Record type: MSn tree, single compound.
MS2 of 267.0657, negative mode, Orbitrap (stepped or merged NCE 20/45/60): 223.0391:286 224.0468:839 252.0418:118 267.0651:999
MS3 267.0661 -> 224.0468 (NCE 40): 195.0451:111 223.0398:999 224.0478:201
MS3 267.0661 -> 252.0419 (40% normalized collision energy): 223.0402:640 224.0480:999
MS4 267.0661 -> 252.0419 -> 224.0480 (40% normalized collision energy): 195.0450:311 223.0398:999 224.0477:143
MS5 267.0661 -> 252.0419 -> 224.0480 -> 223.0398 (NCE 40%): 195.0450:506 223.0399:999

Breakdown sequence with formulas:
C16H11O4- -(C2H3O)-> C14H8O3-
C16H11O4- -(CH3)-> C15H8O4- -(CO)-> C14H8O3- -(H)-> C14H7O3-
1. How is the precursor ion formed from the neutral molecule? [M-H]-
2. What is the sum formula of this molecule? C16H12O4
3. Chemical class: Anthracenes
4. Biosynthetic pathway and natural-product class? Polyketides > Polycyclic aromatic polyketides
5. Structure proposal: COc1c(C)c(O)cc2c1C(=O)c1ccccc1C2=O
6. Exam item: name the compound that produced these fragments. Rubiadin 1-methyl ether
7. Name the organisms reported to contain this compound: Morinda lucida, Morinda citrifolia, Gynochthodes officinalis, among others
